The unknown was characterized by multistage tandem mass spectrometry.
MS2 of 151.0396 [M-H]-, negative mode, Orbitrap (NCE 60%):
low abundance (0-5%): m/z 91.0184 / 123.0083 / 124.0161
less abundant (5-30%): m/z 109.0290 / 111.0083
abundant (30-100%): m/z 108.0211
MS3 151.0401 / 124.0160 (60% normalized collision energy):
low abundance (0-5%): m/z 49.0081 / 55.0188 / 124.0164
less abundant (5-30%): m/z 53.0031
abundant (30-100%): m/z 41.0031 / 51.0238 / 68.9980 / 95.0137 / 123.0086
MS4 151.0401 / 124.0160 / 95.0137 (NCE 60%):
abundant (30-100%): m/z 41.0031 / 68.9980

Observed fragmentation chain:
C8H7O3-, minus C2H3 gives C6H4O3-, minus CHO gives C5H3O2-
FORMULA	C8H8O3
SMILES	c1c(C(C)=O)ccc(O)c1O
NAME	3',4'-Dihydroxyacetophenone
